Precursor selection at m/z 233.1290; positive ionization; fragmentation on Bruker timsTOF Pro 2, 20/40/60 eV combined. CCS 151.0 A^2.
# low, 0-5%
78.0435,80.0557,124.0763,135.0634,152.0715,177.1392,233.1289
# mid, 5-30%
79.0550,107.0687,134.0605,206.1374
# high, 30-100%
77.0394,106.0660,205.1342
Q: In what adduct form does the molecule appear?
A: [M+H-NH3]+
Q: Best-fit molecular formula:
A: C13H19N3O2
Q: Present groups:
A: amide, pyridine
Q: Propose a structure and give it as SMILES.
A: c1(C)cnc(C(=O)N(C)C(C)(C)C(N)=O)c(C)c1
Q: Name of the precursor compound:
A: 2-[1-(3,5-dimethylpyridin-2-yl)-N-methylformamido]-2-methylpropanamide
